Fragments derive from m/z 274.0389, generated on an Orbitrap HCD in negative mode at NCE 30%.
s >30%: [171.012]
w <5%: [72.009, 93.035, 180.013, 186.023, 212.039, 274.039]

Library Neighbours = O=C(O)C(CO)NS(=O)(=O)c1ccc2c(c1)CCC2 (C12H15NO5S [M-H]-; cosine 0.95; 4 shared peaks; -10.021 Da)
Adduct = [M-H]-
Formula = C10H13NO6S
Precursor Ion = C10H12NO6S-
Groups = carboxylic acid, alcohol, methoxy, sulfonamide, benzene ring
Smiles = COc1ccccc1S(=O)(=O)NC(CO)C(=O)O
Name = (2R)-3-hydroxy-2-(2-methoxybenzenesulfonamido)propanoic acid
